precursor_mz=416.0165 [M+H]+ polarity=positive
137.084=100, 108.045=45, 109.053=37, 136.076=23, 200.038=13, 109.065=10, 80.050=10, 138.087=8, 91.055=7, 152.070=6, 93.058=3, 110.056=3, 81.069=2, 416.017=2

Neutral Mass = 415.0089
Formula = C16H18BrNO5S
Rdbe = 8
Smiles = CCOc1ccccc1NS(=O)(=O)c1cc(OC)c(Br)cc1OC
Instrument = Bruker timsTOF Pro 2
Collision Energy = 20/40/60 eV combined
Ccs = 187.2
